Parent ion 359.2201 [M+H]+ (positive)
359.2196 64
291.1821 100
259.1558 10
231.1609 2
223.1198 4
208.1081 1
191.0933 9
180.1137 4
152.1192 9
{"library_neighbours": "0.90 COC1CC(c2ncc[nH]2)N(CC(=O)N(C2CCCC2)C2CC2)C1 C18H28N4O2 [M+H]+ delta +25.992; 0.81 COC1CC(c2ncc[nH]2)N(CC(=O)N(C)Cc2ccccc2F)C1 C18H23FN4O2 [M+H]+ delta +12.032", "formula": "C18H26N6O2", "smiles": "COC1CC(c2ncc[nH]2)N(CC(=O)Nc2ccnn2C2CCCC2)C1", "instrument": "Bruker timsTOF Pro 2", "collision_energy": "20 eV", "ccs": "189.4"}
